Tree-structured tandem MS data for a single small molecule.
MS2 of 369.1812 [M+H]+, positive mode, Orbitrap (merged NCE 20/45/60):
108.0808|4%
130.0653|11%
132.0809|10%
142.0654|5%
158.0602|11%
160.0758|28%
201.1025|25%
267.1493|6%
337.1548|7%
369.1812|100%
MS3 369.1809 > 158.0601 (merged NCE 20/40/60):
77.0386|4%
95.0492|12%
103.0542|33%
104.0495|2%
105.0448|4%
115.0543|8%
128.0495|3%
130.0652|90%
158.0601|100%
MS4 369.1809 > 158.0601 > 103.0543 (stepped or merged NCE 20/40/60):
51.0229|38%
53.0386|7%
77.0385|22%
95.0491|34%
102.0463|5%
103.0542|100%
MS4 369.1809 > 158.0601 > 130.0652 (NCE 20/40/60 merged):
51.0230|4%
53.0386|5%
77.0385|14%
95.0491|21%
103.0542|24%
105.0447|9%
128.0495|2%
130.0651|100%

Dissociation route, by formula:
C21H25N2O4+ -(C11H17NO3)-> C10H8NO+ -(C2HNO)-> C8H7+
C21H25N2O4+ -(C11H17NO3)-> C10H8NO+ -(CO)-> C9H8N+
1. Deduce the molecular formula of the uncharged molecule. C21H24N2O4
2. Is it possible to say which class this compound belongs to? Indolizidines
3. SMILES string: COC(=O)C1=COC(C)C2CN3CCC4(C(=O)Nc5ccccc54)C3CC12
4. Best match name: Uncarine A
